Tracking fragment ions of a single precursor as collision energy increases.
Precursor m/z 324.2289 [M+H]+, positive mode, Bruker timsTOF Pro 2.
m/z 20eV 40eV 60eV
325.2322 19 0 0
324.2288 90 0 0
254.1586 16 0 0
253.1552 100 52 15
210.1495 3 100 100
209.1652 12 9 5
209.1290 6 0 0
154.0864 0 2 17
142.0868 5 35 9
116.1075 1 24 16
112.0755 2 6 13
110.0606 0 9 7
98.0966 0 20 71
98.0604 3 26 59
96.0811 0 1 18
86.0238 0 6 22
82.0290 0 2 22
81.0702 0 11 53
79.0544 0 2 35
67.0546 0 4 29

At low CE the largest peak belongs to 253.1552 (C13H21N2O3+); by high CE, 210.1495 (C12H20NO2+) is largest.
- Main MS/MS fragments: 253.1552 C13H21N2O3+; 210.1495 C12H20NO2+; 209.1652 C12H21N2O+; 154.0864 C8H12NO2+; 142.0868 C7H12NO2+; 116.1075 C6H14NO+; 112.0755 C6H10NO+; 98.0966 C6H12N+
- Formula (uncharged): C17H29N3O3
- Identify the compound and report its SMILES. CCC1CN(C(=O)C2CCN(C(=O)N3CCCC3)CC2)CC1O
- Compound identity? 4-ethyl-1-[1-(pyrrolidine-1-carbonyl)piperidine-4-carbonyl]pyrrolidin-3-ol
